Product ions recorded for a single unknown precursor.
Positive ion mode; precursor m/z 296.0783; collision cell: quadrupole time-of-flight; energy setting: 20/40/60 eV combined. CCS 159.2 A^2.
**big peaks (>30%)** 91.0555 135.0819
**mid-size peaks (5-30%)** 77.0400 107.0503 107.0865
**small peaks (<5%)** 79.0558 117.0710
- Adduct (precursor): [M+H]+
- Molecular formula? C14H17NO2S2
- What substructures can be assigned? benzene ring, thiazole
- In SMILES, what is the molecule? c1(C)nc(CS(=O)Cc2ccccc2OCC)cs1
